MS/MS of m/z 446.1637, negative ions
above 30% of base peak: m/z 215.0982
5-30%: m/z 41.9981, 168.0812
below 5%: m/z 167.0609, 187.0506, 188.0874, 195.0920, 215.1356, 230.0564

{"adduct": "[M-H]-", "candidate_formulas": "C24H22FN5O3 (+0.7 ppm), C16H35ClN3O5PS (-3.1 ppm), C19H25N7O4S (+4.7 ppm); 93 CHNOPSFCl formulas within 5 ppm", "formula": "C24H22FN5O3", "diagnostic_ions": "41.9981 = cyanate", "groups": "amide; imide; urea; benzene ring; pyrazole; aryl fluoride", "smiles": "Cc1ccc(-n2nc(C(=O)Nc3cccc(C4(C)NC(=O)NC4=O)c3)c3c2CCC3)c(F)c1", "instrument": "Orbitrap ID-X", "collision_energy": "NCE 45%"}
